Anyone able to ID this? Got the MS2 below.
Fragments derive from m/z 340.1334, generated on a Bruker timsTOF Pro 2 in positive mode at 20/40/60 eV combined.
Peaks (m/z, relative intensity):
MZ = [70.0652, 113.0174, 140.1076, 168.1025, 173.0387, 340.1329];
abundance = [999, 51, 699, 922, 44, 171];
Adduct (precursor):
[M+H]+
Assign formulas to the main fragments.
168.1025 C9H14NO2+; 140.1076 C8H14NO+; 113.0174 C4H5N2S+; 70.0652 C4H8N+
What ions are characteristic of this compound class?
70.0652 = pyrrolinium (proline/pyrrolidine immonium)
Empirical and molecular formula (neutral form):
C15H21N3O4S
IHD?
7
Inferred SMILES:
s1cc(CC(=O)OC)nc1NC(=O)C1CCCN1C(=O)C(C)C
